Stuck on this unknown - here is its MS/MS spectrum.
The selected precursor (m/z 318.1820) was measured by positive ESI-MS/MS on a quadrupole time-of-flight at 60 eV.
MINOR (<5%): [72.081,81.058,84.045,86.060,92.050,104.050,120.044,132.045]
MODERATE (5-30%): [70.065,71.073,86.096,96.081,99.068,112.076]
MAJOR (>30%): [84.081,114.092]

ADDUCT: [M+H]+
FORMULA: C17H23N3O3
SMILES: CC1CN(CC(=O)Nc2cccc(C(=O)NC3CC3)c2)CCO1
NAME: N-cyclopropyl-3-[2-(2-methylmorpholin-4-yl)acetamido]benzamide
